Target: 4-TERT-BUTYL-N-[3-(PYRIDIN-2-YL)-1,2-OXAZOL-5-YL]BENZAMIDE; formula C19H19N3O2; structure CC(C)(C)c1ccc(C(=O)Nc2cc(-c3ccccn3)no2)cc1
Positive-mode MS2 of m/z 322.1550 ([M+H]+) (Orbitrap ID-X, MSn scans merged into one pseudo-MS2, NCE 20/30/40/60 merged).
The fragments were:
78.034 9 C5H4N+
91.054 20
96.044 14
103.054 7
105.070 21
115.054 7 C9H7+
117.070 14 C9H9+
118.078 21 C9H10+
145.039 9 C8H5N2O+
146.072 13 C10H10O+
161.096 100 C11H13O+
322.155 46 C19H20N3O2+
